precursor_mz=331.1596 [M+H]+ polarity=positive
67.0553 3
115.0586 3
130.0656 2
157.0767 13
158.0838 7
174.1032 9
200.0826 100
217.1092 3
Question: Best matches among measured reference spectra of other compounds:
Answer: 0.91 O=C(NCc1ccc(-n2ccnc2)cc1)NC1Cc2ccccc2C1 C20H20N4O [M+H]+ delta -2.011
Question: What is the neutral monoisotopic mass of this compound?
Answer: 330.1514
Question: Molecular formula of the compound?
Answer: C17H22N4OS
Question: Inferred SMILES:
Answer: C1(NC(=O)NCc2cccc(-n3ccnc3)c2)CCC(SC)C1
Question: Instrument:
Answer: Bruker timsTOF Pro 2
Question: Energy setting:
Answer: 40 eV
Question: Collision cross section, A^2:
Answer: 179.9
